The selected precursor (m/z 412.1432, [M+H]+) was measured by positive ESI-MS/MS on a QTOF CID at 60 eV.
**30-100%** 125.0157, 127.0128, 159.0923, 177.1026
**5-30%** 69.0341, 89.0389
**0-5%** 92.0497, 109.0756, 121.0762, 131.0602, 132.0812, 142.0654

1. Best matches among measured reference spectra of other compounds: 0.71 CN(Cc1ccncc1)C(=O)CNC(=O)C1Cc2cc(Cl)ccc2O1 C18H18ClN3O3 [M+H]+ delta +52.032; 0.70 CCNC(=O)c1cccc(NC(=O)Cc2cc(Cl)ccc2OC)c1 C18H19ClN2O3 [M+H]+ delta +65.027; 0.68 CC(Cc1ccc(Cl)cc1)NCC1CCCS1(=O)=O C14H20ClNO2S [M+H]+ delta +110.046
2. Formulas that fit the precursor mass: C22H22ClN3O3 (+2.3 ppm), C13H27ClN7O2PS (-3.4 ppm), C14H27Cl2N7OS (-3.8 ppm); 164 CHNOPSFCl formulas within 10 ppm
3. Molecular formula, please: C22H22ClN3O3
4. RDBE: 13
5. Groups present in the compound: amide, lactam, benzene ring, aryl chloride
6. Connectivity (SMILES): O=C(Nc1ccccc1N1CCCC1=O)C1CC(=O)N(Cc2ccccc2Cl)C1
